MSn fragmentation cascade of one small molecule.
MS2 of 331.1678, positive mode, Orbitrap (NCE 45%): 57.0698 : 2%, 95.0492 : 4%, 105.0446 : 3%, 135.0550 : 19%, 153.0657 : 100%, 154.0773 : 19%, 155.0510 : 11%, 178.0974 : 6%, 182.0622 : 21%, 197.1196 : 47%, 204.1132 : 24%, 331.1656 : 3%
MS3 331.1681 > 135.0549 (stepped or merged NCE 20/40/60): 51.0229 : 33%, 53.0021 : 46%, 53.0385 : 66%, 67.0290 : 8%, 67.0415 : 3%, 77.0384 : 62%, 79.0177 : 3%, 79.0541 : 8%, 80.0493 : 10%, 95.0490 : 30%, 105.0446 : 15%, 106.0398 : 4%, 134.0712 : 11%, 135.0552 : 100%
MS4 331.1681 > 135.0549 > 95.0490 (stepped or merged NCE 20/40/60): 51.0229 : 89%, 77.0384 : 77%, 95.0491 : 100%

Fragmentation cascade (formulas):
C16H20FN6O+ -(C9H13FN4)-> C7H7N2O+ -(CN2)-> C6H7O+
1. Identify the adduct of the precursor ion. [M+H]+
2. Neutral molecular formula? C16H19FN6O
3. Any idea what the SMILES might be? Cc1ncnc(N2CCN(C(=O)c3cc(C4CC4)[nH]n3)CC2)c1F
